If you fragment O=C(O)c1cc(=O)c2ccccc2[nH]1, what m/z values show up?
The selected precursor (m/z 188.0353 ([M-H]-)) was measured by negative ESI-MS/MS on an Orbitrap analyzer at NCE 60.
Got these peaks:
strong (>30%): 144.0448
medium (5-30%): 65.9980 102.0344 116.0501
weak (<5%): 41.0029
